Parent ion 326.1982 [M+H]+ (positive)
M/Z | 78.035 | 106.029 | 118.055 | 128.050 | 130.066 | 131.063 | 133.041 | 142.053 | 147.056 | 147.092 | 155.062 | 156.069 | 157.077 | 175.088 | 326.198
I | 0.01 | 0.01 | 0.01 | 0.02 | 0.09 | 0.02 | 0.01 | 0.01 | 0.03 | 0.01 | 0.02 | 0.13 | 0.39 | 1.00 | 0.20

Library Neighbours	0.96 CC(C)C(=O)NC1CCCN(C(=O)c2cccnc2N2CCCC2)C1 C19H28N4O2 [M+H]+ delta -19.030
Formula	C18H23N5O
Fragments	175.088 C10H11N2O+, 157.077 C10H9N2+, 156.069 C10H8N2+
Smiles	Cc1cnn(C2CCN(C(=O)c3cccnc3N3CCCC3)C2)c1
Name	3-[3-(4-methyl-1H-pyrazol-1-yl)pyrrolidine-1-carbonyl]-2-(pyrrolidin-1-yl)pyridine
Instrument	Bruker timsTOF Pro 2
Collision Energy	stepped 20/40/60 eV
Ccs	178.0
